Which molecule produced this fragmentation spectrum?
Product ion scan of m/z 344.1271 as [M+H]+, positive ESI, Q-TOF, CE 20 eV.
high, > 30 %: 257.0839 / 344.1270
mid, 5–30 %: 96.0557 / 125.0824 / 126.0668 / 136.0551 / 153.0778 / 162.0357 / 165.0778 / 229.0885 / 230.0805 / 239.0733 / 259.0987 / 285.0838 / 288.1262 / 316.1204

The [M+H]+ assignment implies a neutral mass of 344.1271 - 1.0073 = 343.1198 Da.
Note: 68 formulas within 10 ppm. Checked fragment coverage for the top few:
C15H14FN7O2 +1.5 ppm, 93%
C18H13N7O +4.9 ppm, 87%
C10H14F5N7O +5.3 ppm, 87%
With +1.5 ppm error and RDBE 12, C15H14FN7O2 fits the fragments better than the alternatives.
How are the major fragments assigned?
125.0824 C5H9N4+, loss of C10H6FN3O2
96.0557 C4H6N3+, loss of C11H9FN4O2
Parts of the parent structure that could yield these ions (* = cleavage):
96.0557 *Cn1cc(N*)cn1
Final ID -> CNC(=O)Cn1cc(NC(=O)c2cn(-c3ccc(F)cc3)nn2)cn1 | C15H14FN7O2
